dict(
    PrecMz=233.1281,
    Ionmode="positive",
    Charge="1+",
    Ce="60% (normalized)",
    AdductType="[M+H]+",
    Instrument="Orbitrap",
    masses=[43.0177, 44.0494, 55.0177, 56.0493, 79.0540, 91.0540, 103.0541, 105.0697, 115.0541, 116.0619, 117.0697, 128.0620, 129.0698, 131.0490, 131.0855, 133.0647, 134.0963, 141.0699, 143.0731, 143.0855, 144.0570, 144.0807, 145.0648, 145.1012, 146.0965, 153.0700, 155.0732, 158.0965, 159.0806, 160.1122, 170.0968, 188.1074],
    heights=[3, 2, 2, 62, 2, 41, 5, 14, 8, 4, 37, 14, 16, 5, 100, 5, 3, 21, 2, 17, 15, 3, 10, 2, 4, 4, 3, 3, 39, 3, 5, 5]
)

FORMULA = C13H16N2O2
SMILES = CC1C(c2ccccc2)CC(=O)N1CC(N)=O
NAME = E1R
